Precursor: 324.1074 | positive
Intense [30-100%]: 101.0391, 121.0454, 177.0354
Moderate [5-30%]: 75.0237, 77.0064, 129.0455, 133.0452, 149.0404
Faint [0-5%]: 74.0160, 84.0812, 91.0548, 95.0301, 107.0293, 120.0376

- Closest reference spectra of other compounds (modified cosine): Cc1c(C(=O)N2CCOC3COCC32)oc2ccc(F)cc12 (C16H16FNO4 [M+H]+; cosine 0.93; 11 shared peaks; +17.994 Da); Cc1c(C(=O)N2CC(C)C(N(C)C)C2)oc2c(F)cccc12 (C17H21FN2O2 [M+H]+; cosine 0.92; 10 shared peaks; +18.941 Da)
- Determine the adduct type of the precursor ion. [M+H]+
- Molecular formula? C16H18FNO3S
- Key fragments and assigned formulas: 177.0354 C10H6FO2+, 121.0454 C8H6F+, 101.0391 C8H5+
- RDBE: 8
- Identify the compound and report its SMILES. Cc1c(C(=O)N2CCS(=O)C(C)(C)C2)oc2ccc(F)cc12
- Instrument: Bruker timsTOF Pro 2
- Collision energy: 60 eV
